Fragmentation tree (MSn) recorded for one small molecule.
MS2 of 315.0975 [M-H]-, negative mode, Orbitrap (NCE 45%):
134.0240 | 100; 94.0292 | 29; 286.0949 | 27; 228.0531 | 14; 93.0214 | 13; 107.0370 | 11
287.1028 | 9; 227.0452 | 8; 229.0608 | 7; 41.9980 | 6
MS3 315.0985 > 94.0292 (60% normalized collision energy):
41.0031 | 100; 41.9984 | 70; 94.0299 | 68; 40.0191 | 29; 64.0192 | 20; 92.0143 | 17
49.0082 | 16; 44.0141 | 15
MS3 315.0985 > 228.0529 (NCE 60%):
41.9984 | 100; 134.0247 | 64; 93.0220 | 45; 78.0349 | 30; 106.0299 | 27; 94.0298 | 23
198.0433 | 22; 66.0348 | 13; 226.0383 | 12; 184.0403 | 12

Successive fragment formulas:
C16H15N2O5- -(C11H11NO4)-> C5H4NO-
C16H15N2O5- -(C4H7O2)-> C12H8N2O3-
- Formula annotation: C16H16N2O5
- Inferred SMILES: c12ccc(NC(=O)c3ccnc(OCCOC)c3)cc1OCO2
